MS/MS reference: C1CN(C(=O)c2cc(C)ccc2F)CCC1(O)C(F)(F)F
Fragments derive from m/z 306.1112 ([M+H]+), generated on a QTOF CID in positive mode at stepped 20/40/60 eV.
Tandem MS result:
m [5-30%]: 83.0300 | s [30-100%]: 109.0458 [C4H7F2O+] 137.0409 306.1123 [C14H16F4NO2+]
Ion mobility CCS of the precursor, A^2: 162.5
